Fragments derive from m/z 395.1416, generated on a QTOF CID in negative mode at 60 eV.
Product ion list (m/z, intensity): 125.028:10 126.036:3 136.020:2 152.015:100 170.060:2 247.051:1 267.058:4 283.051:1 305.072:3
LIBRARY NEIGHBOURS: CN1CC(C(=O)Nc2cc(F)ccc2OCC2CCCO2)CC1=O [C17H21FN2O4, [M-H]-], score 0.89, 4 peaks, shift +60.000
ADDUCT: [M-H]-
FORMULA: C22H21FN2O4
FRAGMENTS: 267.058 C15H8FN2O2-; 152.015 C7H3FNO2-; 125.028 C6H4FNO-
GROUPS: amide; benzene ring; furan; aryl fluoride
SMILES: CCCOc1cc(F)ccc1NC(=O)c1ccc(C)c(NC(=O)c2ccco2)c1
